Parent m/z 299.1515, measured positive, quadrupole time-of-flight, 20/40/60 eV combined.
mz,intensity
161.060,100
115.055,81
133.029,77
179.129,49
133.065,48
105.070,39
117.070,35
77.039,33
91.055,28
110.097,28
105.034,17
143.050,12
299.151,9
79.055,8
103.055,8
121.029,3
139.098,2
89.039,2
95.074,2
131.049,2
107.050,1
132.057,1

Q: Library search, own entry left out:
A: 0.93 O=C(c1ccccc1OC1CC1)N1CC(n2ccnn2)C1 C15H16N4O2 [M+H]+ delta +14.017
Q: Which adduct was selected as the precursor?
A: [M+H]+
Q: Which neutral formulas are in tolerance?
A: C13H19FN4O3 (+0.4 ppm), C16H18N4O2 (+4.2 ppm), C11H24FN2O4P (-5.2 ppm); 29 CHNOPSFCl formulas within 10 ppm
Q: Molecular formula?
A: C16H18N4O2
Q: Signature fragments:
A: 105.034 = benzoyl; 77.039 = phenyl
Q: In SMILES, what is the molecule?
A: O=C(c1ccccc1OC1CC1)N1CCC(n2cncn2)C1
